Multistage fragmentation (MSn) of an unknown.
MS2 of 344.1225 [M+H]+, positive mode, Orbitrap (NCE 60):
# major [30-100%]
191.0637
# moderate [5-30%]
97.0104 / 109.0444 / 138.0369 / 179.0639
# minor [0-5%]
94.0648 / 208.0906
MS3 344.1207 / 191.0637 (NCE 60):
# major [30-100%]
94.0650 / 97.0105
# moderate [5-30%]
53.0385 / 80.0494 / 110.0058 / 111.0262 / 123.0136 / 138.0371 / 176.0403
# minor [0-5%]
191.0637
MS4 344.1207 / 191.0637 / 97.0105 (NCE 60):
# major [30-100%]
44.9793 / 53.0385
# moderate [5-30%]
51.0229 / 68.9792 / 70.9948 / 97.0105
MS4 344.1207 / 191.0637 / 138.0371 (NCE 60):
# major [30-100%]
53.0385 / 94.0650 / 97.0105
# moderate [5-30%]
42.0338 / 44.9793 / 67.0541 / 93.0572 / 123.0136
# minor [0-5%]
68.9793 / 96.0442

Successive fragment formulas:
C18H19FN3OS+, minus C8H8FNO gives C10H11N2S+, minus C3H3N gives C7H8NS+
Formula: C18H18FN3OS
Smiles: Cn1cc(-c2cccs2)nc1CCNC(=O)Cc1ccc(F)cc1
